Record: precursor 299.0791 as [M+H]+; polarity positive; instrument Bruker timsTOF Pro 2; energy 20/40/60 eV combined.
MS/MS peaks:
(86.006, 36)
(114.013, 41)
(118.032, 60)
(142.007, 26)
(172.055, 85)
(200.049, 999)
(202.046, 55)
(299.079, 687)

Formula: C9H13F3N4O2S
Name: 2-{[4-(2-methoxyethyl)-4H-1,2,4-triazol-3-yl]sulfanyl}-N-(2,2,2-trifluoroethyl)acetamide
Smiles: COCCn1cnnc1SCC(=O)NCC(F)(F)F
